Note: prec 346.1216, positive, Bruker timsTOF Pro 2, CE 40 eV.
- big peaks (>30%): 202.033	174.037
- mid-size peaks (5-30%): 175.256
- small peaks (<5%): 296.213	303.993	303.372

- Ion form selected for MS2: [M+H]+
- Formula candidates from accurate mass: C17H19N3O3S (-1.1 ppm), C12H19F4N3O2S (+2.6 ppm), C19H20ClNO3 (+3.3 ppm), C14H17F6NO2 (-5.9 ppm), C15H16FN7S (-8.3 ppm); 75 CHNOPSFCl formulas within 10 ppm
- Best-fit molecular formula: C17H19N3O3S
- Precursor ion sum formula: C17H20N3O3S+
- Structure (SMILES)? Cc1nc(-c2cccc(C(=O)N3CCCC(O)(C(N)=O)C3)c2)cs1
